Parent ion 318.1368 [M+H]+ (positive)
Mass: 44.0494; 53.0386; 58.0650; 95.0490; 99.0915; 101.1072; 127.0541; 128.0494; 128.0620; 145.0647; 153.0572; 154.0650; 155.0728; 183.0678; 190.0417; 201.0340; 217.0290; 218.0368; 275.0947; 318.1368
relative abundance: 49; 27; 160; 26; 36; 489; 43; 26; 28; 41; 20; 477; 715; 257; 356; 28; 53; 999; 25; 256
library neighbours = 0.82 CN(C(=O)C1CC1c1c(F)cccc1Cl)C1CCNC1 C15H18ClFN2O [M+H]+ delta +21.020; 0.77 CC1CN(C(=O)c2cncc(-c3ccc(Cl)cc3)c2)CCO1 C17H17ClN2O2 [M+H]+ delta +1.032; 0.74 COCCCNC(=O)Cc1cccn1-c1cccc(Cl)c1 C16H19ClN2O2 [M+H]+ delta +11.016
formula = C17H20ClN3O
groups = amide, tertiary amine, benzene ring, piperazine, aryl chloride
smiles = CN1CCN(C(=O)Cc2cccn2-c2cccc(Cl)c2)CC1
name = 2-[1-(3-CHLOROPHENYL)-1H-PYRROL-2-YL]-1-(4-METHYLPIPERAZIN-1-YL)ETHAN-1-ONE
instrument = Orbitrap ID-X, MSn scans merged into one pseudo-MS2
collision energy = stepped or merged NCE 20/30/40/60
